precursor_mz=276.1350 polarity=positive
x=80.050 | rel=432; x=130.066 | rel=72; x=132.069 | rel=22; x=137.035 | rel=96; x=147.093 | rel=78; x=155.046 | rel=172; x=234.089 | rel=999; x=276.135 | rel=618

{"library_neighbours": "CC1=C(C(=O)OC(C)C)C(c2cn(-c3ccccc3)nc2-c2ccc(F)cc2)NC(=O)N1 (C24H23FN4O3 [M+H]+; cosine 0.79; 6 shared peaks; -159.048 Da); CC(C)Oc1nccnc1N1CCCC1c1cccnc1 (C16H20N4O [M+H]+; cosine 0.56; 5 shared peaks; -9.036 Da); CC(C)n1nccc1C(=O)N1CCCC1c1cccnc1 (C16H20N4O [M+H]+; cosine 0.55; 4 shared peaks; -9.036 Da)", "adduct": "[M+H]+", "formula": "C14H17N3O3", "fragments": "234.089 C11H12N3O3+; 155.046 C6H7N2O3+; 147.093 C9H11N2+; 137.035 C6H5N2O2+; 130.066 C9H8N+; 80.050 C5H6N+", "groups": "ester; urea; pyridine", "smiles": "CC1=C(C(=O)OC(C)C)C(c2cccnc2)NC(=O)N1", "instrument": "Bruker timsTOF Pro 2", "collision_energy": "20/40/60 eV combined", "ccs": "168.1"}
